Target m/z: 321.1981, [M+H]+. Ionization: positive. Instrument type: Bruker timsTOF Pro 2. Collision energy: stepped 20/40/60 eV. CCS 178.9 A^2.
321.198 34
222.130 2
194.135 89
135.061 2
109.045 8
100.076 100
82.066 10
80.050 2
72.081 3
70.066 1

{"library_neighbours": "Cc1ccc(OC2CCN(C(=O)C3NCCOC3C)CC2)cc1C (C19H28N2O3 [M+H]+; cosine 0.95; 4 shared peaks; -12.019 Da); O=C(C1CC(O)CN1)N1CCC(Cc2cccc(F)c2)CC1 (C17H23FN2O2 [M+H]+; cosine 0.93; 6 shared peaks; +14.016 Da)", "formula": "C18H25FN2O2", "fragments": "194.135 C12H17FN+; 109.045 C7H6F+; 100.076 C5H10NO+; 82.066 C5H8N+; 72.081 C4H10N+", "smiles": "CC1OCCNC1C(=O)N1CCC(Cc2ccccc2F)CC1", "name": "(2R,3S)-3-{4-[(2-fluorophenyl)methyl]piperidine-1-carbonyl}-2-methylmorpholine"}
